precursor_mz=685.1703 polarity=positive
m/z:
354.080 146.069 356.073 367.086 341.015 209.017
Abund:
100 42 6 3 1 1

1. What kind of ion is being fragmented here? [2M+Na]+
2. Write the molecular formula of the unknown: C15H14FN5OS
3. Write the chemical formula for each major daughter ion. 354.080 C15H14FN5NaOS+, 146.069 C6H9N3Na+
4. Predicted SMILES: c12cc(C)c(F)cc1nc(NC(=O)N(C)Cc1cnccn1)s2
5. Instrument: Bruker timsTOF Pro 2
6. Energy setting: 20/40/60 eV combined
7. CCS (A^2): 245.0
